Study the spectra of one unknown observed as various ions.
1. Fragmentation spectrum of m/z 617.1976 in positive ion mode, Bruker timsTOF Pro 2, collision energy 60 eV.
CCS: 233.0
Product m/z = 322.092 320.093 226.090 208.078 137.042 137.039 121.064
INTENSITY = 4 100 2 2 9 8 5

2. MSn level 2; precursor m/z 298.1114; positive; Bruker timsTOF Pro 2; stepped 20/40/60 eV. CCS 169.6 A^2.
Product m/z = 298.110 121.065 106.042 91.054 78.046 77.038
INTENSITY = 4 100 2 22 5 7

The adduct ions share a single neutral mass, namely 297.1042 from 617.1976 as [2M+Na]+, 297.1041 from 298.1114 as [M+H]+.
Question: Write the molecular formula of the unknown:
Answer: C14H19NO4S
Question: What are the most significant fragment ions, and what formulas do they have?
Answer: from the [2M+Na]+ precursor, 320.093 C14H19NNaO4S+, 121.064 C8H9O+
Question: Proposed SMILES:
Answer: COc1cccc(CN(C)C(=O)C2CCS(=O)(=O)C2)c1
